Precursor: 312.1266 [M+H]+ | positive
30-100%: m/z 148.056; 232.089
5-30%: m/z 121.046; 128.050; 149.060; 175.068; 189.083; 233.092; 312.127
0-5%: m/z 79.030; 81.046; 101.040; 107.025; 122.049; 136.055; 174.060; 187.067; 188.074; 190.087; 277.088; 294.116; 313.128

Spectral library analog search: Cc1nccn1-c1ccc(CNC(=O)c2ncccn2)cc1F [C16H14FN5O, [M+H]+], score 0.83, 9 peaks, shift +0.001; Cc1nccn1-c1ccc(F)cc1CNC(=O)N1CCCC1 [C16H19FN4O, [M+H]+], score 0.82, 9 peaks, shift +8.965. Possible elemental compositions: C10H19ClF5N3 (+1.8 ppm), C15H19ClFN3O (-2.4 ppm), C8H16ClF2N9 (+2.6 ppm), C16H14FN5O (+3.5 ppm), C12H23Cl2N3O2 (+8.3 ppm); 35 CHNOPSFCl formulas within 10 ppm. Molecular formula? C16H14FN5O. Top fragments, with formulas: 232.089 C12H11FN3O+, 189.083 C11H10FN2+, 175.068 C10H8FN2+, 107.025 C5H3N2O+. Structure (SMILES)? Cc1nccn1-c1ccc(F)cc1CNC(=O)c1cnccn1. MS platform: Bruker timsTOF Pro 2. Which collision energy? 40 eV.
